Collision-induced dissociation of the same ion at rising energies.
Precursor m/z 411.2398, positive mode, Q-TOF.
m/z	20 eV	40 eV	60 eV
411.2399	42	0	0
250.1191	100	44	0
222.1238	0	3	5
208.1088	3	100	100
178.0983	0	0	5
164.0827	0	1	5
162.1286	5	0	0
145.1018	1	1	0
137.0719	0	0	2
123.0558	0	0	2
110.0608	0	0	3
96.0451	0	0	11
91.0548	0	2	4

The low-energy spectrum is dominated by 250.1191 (C12H16N3O3+), the high-energy spectrum by 208.1088 (C10H14N3O2+).
Adduct: [M+H]+
Formula: C23H30N4O3
Name: 3-[4-methyl-2-(morpholin-4-yl)-6-oxo-1,6-dihydropyrimidin-5-yl]-N-[(1-phenylcyclobutyl)methyl]propanamide
Smiles: Cc1nc(N2CCOCC2)[nH]c(=O)c1CCC(=O)NCC1(c2ccccc2)CCC1
